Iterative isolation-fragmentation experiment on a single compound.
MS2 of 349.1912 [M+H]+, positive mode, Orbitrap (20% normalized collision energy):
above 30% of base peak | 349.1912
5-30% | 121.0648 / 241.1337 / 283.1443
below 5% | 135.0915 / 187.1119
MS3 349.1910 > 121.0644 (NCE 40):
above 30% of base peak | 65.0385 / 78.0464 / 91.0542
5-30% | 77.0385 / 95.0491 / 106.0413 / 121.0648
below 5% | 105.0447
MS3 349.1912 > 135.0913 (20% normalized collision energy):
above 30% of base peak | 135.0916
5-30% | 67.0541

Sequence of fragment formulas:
C22H25N2O2+ -(C14H16N2O)-> C8H9O+
Formula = C22H24N2O2
Smiles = COc1cccc(CN2C(=O)C3CCCC3=Nc3cc(C)c(C)cc32)c1
